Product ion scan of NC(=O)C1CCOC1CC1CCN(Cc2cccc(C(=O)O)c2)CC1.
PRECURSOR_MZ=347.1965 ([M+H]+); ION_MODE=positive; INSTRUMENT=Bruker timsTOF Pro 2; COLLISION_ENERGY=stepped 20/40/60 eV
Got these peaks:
> 30 % | 347.198 [C19H27N2O4+],135.045 [C8H7O2+]
5–30 % | 77.039 [C6H5+]
≤ 5 % | 82.066 [C5H8N+],107.050 [C7H7O+],330.172 [C19H24NO4+],79.055 [C6H7+],119.050 [C8H7O+],216.103 [C13H14NO2+],91.055 [C7H7+]
